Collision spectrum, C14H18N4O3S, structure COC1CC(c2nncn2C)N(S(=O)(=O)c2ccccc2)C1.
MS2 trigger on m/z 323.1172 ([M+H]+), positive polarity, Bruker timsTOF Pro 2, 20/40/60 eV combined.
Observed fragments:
Major, >30%: 77.039 / 240.070 / 323.118. Moderate, 5-30%: 84.056 / 141.001 / 208.043. Minor, <5%: 173.027 / 224.050.
Collision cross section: 167.8
